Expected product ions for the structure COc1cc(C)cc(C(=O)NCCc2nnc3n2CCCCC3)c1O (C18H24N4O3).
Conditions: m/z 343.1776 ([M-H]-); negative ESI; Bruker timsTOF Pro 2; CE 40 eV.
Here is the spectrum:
328.155 100 C17H20N4O3-
327.146 66 C17H19N4O3-
311.151 13 C17H19N4O2-
192.067 17 C10H10NO3-
178.050 18 C9H8NO3-
165.043 77
150.032 21
122.037 61 C5H4N3O-
Collision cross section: 183.4
